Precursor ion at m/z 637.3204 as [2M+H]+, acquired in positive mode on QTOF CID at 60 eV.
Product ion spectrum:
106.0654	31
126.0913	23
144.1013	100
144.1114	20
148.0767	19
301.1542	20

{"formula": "C17H22N2O4", "fragments": "301.1542 C17H21N2O3+; 148.0767 C9H10NO+; 144.1013 C7H14NO2+; 126.0913 C7H12NO+; 106.0654 C7H8N+", "smiles": "CC(=O)Nc1ccc(CC(=O)N2CC(C(=O)O)CCC2C)cc1"}
